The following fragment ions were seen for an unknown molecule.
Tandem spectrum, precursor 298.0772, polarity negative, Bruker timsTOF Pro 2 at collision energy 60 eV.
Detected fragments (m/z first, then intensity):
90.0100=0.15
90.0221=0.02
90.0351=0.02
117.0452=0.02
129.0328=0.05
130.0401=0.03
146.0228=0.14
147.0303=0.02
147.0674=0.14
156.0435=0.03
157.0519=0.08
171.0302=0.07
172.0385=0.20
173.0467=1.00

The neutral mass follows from [M-H]- as 298.0772 + 1.0073 = 299.0845 Da.
37 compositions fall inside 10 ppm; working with C14H13N5OS (+1.3 ppm; RDBE 11).
Peak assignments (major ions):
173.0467 C8H5N4O-, loss of C6H7NS
157.0519 C8H5N4-, loss of C6H7NOS
147.0674 C7H7N4-, loss of C7H5NOS
146.0228 C6H2N4O-, loss of C8H10NS
90.0100 C4N3-, loss of C10H12N2OS
The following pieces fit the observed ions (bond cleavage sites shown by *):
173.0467 *C(=O)Nc1[nH]nc(C2CC2)c1C#N
147.0674 *Nc1[nH]nc(C2CC2)c1C#N
90.0100 *c1n[nH]c(*)c1C#N
Conclusion: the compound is N#Cc1c(C2CC2)n[nH]c1NC(=O)c1csc(C2CC2)n1, formula C14H13N5OS.
